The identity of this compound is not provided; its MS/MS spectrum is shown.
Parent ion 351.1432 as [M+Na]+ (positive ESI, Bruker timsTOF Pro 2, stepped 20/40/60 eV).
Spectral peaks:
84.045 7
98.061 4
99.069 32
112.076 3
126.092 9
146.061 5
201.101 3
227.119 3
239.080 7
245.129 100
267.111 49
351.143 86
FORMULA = C17H20N4O3
SMILES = Cc1noc(C2C(C)OCCN2CCOc2ccccc2C#N)n1
